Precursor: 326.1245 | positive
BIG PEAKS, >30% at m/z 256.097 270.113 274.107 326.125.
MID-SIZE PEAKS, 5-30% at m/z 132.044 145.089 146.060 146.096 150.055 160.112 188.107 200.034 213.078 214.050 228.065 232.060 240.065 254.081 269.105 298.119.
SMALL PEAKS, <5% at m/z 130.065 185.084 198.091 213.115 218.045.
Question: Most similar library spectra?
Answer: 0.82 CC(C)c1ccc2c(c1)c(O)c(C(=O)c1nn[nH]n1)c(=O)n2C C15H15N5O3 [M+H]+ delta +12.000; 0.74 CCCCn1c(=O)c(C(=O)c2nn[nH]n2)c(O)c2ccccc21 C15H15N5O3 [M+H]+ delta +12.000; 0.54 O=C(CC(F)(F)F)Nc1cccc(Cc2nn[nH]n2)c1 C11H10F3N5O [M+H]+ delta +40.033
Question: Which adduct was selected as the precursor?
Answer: [M+H]+
Question: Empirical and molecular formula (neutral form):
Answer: C16H15N5O3
Question: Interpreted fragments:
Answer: 256.097 C15H14NO3+; 254.081 C15H12NO3+; 214.050 C12H8NO3+; 188.107 C12H14NO+; 132.044 C8H6NO+
Question: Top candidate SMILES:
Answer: CC1n2c(=O)c(C(=O)c3nn[nH]n3)c(O)c3cccc(c32)C1(C)C
Question: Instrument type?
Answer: Orbitrap ID-X
Question: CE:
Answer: NCE 20/30/60 merged
